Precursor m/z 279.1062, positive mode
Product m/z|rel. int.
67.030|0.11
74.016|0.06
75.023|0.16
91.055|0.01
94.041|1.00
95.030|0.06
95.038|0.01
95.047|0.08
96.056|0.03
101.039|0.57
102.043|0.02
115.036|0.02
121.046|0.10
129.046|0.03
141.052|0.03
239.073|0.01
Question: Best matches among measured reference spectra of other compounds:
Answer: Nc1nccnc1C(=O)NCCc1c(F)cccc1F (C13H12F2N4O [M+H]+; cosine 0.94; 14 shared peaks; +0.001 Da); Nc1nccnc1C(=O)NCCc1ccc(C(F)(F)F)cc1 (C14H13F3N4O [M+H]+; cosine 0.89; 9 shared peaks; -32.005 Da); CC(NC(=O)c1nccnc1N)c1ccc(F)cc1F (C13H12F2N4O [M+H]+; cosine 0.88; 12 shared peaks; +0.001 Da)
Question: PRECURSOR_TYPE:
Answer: [M+H]+
Question: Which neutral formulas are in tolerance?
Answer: C10H13F3N4O2 (-0.5 ppm), C13H12F2N4O (+3.6 ppm), C13H20F2S2 (+5.3 ppm), C14H21Cl2F (-5.4 ppm), C10H19ClN4OS (+7.6 ppm); 26 CHNOPSFCl formulas within 10 ppm
Question: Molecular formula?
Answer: C13H12F2N4O
Question: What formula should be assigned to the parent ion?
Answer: C13H13F2N4O+
Question: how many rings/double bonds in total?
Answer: 9
Question: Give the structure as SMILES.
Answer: Nc1nccnc1C(=O)NCCc1cc(F)cc(F)c1
Question: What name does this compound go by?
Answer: 3-amino-N-[2-(3,5-difluorophenyl)ethyl]pyrazine-2-carboxamide
Question: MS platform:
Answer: Bruker timsTOF Pro 2
Question: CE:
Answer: 60 eV
Question: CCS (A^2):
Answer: 164.7
